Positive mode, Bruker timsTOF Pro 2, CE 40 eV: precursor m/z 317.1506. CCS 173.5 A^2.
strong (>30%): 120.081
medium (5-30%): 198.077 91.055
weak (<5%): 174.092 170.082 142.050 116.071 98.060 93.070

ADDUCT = [M+H]+
FORMULA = C17H20N2O4
SMILES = Cc1ccc(N2CC(C(=O)N3CCC(C(=O)O)C3)CC2=O)cc1
